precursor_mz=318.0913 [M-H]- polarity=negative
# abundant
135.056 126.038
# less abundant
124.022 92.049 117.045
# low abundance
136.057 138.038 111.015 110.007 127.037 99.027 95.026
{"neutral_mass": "319.0991", "candidate_formulas": "C15H17N3O3S (-1.5 ppm), C7H19ClFN7O2S (-2.4 ppm), C8H20ClFN5O3P (+3.0 ppm), C10H20F2NO6P (-3.3 ppm), C15H14FN3O4 (+5.5 ppm); 59 CHNOPSFCl formulas within 10 ppm", "formula": "C15H17N3O3S", "fragments": "135.056 C7H7N2O-; 126.038 C6H8NS-; 124.022 C6H6NS-", "groups": "carboxylic acid; amide; pyridine; thiazole", "smiles": "CCc1cnc(CCNC(=O)c2ccc(C(=O)O)c(C)n2)s1", "instrument": "Bruker timsTOF Pro 2", "collision_energy": "40 eV", "ccs": "195.8"}
